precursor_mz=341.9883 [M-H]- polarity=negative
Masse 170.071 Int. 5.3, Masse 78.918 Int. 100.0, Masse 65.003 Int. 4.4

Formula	C15H10BrN3O2
Fragments	78.918 Br-, 65.003 C4HO-
Smiles	O=C(Nc1cnc(-c2ccccc2)nc1)c1ccc(Br)o1
Instrument	Orbitrap ID-X
Collision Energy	NCE 60%
